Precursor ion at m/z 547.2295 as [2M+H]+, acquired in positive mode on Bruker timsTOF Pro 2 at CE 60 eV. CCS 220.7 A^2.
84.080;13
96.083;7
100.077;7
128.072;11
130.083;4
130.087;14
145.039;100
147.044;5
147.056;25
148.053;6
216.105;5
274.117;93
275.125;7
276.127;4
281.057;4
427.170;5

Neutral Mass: 273.1113
Formula: C14H15N3O3
Fragments: 274.117 C14H16N3O3+, 147.056 C8H7N2O+, 145.039 C8H5N2O+
Smiles: O=C(O)C1CCCN(C(=O)c2c[nH]c3ncccc23)C1
